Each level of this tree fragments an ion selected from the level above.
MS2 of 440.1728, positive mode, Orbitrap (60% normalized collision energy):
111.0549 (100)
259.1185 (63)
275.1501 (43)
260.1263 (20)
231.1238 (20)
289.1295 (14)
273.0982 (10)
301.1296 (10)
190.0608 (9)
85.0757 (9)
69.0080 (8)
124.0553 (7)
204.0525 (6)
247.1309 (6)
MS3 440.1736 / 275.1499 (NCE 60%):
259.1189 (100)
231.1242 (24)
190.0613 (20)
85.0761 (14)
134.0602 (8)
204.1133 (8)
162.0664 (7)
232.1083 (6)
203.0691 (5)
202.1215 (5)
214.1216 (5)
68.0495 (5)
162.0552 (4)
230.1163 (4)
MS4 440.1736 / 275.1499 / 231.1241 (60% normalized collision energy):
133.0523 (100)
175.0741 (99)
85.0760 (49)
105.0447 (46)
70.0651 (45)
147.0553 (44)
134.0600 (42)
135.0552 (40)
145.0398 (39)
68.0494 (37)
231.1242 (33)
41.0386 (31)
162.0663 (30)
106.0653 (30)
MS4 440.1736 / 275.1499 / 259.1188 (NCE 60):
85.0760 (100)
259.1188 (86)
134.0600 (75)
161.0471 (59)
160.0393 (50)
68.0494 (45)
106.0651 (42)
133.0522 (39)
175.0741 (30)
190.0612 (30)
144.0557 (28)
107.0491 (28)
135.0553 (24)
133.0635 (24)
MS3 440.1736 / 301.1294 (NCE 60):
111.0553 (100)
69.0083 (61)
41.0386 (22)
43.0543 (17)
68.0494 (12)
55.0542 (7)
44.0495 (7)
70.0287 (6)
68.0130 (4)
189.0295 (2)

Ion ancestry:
C22H23FN5O4+, minus C8H4FNO2 gives C14H19N4O2+, minus C2H4O gives C12H15N4O+
C22H23FN5O4+, minus C8H4FNO2 gives C14H19N4O2+, minus CH4 gives C13H15N4O2+
C22H23FN5O4+, minus C7H6FNO gives C15H17N4O3+
How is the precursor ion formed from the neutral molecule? [M+H]+
What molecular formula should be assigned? C22H22FN5O4
Structural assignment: CCCc1nc2c3cc(OC)c(OC)cc3n(CC(=O)Nc3ccc(F)cc3)c(=O)n2n1
